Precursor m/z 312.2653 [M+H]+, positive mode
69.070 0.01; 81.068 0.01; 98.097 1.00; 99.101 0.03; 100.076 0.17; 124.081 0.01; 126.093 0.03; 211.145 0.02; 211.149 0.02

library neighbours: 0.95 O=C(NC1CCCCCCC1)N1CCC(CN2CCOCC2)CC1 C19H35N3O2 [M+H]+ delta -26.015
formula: C17H33N3O2
rdbe: 3
smiles: CCC(CC)CNC(=O)N1CCC(CN2CCOCC2)CC1
instrument: Bruker timsTOF Pro 2
collision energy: 40 eV
ccs: 177.5
